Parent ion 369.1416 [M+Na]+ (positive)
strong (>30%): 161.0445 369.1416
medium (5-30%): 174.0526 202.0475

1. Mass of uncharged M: 346.1529
2. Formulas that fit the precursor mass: C18H22N2O5 (-1.4 ppm), C12H23N6O4P (+1.6 ppm), C19H26N2S2 (-3.9 ppm), C11H19F5N6O (-4.8 ppm); 32 CHNOPSFCl formulas within 5 ppm
3. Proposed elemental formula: C18H22N2O5
4. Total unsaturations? 9
5. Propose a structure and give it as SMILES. c1cccc(OC)c1OCCNC(=O)Cn1cc(OC)c(=O)cc1C
6. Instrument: Orbitrap ID-X
7. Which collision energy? merged NCE 20/45/60
